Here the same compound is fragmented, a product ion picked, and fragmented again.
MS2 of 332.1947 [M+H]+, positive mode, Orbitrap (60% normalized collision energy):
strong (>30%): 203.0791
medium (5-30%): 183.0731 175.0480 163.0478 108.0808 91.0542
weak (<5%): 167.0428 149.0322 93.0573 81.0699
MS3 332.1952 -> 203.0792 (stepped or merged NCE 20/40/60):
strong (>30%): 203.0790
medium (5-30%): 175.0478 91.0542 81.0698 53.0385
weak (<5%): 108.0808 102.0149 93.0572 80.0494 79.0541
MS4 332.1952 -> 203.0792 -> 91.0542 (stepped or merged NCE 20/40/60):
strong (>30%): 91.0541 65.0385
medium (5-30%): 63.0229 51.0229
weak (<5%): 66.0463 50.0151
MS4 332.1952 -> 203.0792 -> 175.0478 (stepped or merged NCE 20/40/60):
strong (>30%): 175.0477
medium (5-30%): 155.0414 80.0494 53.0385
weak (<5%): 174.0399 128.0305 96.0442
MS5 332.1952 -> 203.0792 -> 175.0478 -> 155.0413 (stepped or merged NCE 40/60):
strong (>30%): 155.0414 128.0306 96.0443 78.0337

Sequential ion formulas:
C16H25F3N3O+ -(C7H15NO)-> C9H10F3N2+ -(C2H4)-> C7H6F3N2+ -(FH)-> C7H5F2N2+
Suggest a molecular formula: C16H24F3N3O. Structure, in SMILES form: CC1(C)CC(NCc2nc(C(F)(F)F)n3c2CCCC3)CCO1.
